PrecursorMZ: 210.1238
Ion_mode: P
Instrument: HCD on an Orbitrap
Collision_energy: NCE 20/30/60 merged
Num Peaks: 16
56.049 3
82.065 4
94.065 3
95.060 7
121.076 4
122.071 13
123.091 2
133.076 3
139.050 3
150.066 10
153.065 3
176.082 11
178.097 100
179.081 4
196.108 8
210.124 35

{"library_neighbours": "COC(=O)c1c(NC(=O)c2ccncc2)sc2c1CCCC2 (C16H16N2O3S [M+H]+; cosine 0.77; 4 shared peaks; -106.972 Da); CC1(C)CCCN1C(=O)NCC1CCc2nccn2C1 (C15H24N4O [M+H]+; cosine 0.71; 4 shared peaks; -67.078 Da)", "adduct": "[M+H]+", "candidate_formulas": "C10H15N3O2 (+0.5 ppm), C5H16ClN7 (+4.6 ppm)", "formula": "C10H15N3O2", "precursor_ion": "C10H16N3O2+", "smiles": "COC(=O)c1cnc(C2CCNCC2)[nH]1", "name": "methyl 2-(piperidin-4-yl)-1H-imidazole-4-carboxylate"}
